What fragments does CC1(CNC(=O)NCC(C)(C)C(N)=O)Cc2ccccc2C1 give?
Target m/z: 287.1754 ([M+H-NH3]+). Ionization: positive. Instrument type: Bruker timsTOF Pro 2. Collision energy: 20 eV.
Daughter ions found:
mz,Relative
72.081,28
100.076,47
143.082,23
145.102,15
217.132,3
259.181,39
287.175,100
CCS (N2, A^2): 166.5
